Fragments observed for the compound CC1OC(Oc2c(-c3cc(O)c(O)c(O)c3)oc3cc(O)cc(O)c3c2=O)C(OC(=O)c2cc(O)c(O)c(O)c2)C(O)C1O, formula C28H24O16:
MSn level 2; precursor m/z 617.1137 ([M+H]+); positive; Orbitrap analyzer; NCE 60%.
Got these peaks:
# Dominant
153.0181 [C7H5O4+]
# Intermediate
143.0339 [C6H7O4+]
# Minor
79.0176 [C5H3O+]; 83.0489 [C5H7O+]; 111.0438 [C6H7O2+]; 125.0232 [C6H5O3+]; 179.0344 [C9H7O4+]
